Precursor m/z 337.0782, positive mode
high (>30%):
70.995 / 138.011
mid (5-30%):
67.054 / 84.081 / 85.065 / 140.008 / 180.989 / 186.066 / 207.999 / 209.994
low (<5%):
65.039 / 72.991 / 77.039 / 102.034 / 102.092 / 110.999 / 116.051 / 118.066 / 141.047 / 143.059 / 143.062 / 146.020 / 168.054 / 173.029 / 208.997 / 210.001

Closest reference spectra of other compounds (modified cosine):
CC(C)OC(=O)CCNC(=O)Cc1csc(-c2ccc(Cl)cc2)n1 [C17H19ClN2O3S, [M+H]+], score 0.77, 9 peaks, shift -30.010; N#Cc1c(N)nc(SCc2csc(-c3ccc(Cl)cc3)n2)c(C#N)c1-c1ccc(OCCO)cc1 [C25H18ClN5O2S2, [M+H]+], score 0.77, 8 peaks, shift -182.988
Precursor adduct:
[M+H]+
What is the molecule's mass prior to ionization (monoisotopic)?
336.0699
Possible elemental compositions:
C9H16F4N4OS2 (+2.3 ppm), C16H17ClN2O2S (+3.0 ppm), C9H19F2N2O5PS (-3.3 ppm); 110 CHNOPSFCl formulas within 10 ppm
From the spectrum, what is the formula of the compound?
C16H17ClN2O2S
Identify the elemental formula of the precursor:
C16H18ClN2O2S+
Top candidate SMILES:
O=C(Cc1csc(-c2ccc(Cl)cc2)n1)NCC1CCCO1
Name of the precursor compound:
2-[2-(4-chlorophenyl)-1,3-thiazol-4-yl]-N-[(oxolan-2-yl)methyl]acetamide
MS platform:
Bruker timsTOF Pro 2
Energy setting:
60 eV
Collision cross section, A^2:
183.6
